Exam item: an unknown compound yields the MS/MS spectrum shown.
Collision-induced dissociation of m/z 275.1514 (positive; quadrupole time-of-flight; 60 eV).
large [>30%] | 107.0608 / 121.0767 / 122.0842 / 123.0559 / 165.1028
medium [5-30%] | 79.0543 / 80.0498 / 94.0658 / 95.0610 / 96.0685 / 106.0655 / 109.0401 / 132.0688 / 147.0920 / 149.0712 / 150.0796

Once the [M+H]+ adduct is accounted for, M = 275.1514 - 1.0073 = 274.1441 Da.
Note: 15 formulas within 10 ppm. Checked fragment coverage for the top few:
C11H19FN4O3 0.0 ppm, 92%
C12H23N2O3P -1.8 ppm, 92%
C14H18N4O2 +4.2 ppm, 100%
C11H22N4O2S -8.1 ppm, 92%
C14H18N4O2 is favoured by the fragmentation data (+4.2 ppm; RDBE 8).
Key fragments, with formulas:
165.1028 C9H13N2O+, loss of C5H6N2O
150.0796 C8H10N2O+, loss of C6H9N2O
123.0559 C6H7N2O+, loss of C8H12N2O
122.0842 C7H10N2+, loss of C7H9N2O2
121.0767 C7H9N2+, loss of C7H10N2O2
95.0610 C5H7N2+, loss of C9H12N2O2
80.0498 C5H6N+, loss of C9H13N3O2
Observed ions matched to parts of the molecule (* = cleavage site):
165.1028 *C(=O)c1cn(C)nc1C(C)(C)C
123.0559 *C(=O)Nc1ccncc1*
95.0610 *Nc1ccncc1*
80.0498 *c1ccncc1*
Everything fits Cn1cc(C(=O)Nc2ccncc2O)c(C(C)(C)C)n1, a C14H18N4O2 molecule.
